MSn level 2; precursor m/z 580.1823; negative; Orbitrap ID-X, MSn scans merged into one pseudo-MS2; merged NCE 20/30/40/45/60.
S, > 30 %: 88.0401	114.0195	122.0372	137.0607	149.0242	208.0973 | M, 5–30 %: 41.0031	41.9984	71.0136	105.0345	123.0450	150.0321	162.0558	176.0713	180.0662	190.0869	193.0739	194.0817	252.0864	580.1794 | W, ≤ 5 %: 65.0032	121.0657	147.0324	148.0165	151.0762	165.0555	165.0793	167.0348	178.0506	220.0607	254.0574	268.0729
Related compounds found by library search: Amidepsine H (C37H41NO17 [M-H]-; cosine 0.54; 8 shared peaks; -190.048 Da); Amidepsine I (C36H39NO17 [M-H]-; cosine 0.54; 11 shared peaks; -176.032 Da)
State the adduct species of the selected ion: [M-H]-
Candidate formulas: C30H31NO11 (-0.2 ppm), C23H31N7O9S (-1.4 ppm), C21H31ClF3N9O3S (-2.7 ppm); 308 CHNOPSFCl formulas within 5 ppm
Determine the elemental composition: C30H31NO11
Substructure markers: 41.9984 = cyanate
Likely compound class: Phenylpropanoids and polyketides > Depsides and depsidones
Which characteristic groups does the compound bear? carboxylic acid; ester; amide; phenol; methoxy; benzene ring
Known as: Amidepsine E
Canonical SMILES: COc1cc(C)c(C(=O)Oc2cc(C)c(C(=O)Oc3cc(C)c(C(=O)NC(C)C(=O)O)c(O)c3)c(OC)c2)c(OC)c1
